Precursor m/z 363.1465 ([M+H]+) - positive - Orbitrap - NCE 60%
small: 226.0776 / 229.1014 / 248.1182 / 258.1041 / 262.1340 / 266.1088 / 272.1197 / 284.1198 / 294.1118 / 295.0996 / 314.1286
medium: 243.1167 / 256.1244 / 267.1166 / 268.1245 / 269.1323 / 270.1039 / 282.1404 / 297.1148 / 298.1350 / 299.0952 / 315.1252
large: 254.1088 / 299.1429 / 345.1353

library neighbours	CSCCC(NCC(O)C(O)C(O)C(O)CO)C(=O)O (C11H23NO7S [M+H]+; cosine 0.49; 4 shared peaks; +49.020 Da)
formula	C17H19FN4O4
fragments	345.1353 C17H18FN4O3+; 315.1252 C16H16FN4O2+; 299.1429 C17H18FN3O+; 282.1404 C17H17FN3+; 270.1039 C15H13FN3O+; 268.1245 C16H15FN3+; 256.1244 C15H15FN3+; 254.1088 C15H13FN3+
smiles	CC(C)(O)c1ncc(-c2cc([N+](=O)[O-])c(N)c(C3CCCO3)c2F)cn1
